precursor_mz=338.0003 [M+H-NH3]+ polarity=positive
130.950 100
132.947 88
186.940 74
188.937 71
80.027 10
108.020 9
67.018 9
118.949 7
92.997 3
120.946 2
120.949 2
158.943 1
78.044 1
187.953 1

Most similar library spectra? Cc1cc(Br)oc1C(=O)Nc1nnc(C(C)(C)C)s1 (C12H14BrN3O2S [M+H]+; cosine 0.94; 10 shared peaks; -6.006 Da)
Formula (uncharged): C12H14BrF3N2O2
Peak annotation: 186.940 C6H4BrO2+, 130.950 C4H4Br+, 108.020 C6H4O2+
Give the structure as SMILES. Cc1cc(Br)oc1C(=O)N1CC(N)CCC1C(F)(F)F
Instrument: Bruker timsTOF Pro 2
Which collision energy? 60 eV
CCS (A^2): 154.7
